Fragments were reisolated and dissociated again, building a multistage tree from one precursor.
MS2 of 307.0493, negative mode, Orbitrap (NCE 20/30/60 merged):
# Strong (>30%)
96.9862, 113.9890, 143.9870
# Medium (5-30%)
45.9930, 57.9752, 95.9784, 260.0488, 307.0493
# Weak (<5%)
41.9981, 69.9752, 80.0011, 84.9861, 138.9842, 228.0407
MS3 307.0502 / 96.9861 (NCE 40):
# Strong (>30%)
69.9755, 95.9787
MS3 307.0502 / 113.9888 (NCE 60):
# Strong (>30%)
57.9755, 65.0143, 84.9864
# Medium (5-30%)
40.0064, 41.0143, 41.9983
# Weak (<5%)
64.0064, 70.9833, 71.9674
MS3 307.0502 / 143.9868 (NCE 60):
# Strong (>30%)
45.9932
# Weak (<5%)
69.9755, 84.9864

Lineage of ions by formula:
C12H11N4O4S-, minus C9H10N2O4 gives C3HN2S-
C12H11N4O4S-, minus C9H9N2O3 gives C3H2N2OS-
C12H11N4O4S-, minus C9H9NO2 gives C3H2N3O2S-
adduct: [M-H]-
formula: C12H12N4O4S
name: AR-A014418
smiles: COc1ccc(CNC(=O)Nc2ncc([N+](=O)[O-])s2)cc1
